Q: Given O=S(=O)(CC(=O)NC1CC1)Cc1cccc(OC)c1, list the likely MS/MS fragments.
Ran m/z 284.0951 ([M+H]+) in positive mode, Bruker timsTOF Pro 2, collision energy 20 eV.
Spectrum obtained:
- Abundant (>30%): 121.0656
- Less abundant (5-30%): 161.0958
- Low abundance (<5%): 91.0555, 135.0830
Ion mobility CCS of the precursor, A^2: 157.7
